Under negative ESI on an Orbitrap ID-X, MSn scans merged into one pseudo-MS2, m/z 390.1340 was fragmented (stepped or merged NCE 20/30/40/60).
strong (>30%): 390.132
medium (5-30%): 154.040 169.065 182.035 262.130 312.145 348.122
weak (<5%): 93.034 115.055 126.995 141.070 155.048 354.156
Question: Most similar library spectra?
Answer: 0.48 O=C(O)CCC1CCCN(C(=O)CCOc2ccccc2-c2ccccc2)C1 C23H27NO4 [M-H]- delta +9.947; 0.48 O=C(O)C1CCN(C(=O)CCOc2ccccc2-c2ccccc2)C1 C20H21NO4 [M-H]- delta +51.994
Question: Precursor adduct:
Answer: [M-H]-
Question: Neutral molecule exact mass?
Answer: 391.1411
Question: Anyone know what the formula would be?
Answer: C18H22ClN5O3
Question: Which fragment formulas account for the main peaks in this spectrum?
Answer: 348.122 C16H19ClN5O2-; 312.145 C16H18N5O2-
Question: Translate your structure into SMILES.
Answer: CC(=O)Nc1c(C(=O)N2CCN(CCO)CC2)cnn1-c1ccccc1Cl
